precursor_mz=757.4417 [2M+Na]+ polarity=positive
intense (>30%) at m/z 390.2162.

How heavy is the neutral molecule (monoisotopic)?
367.2260
Predicted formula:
C22H29N3O2
Assign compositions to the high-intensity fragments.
390.2162 C22H29N3NaO2+
Instrument:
Bruker timsTOF Pro 2
CE:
stepped 20/40/60 eV
Collision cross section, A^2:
270.8
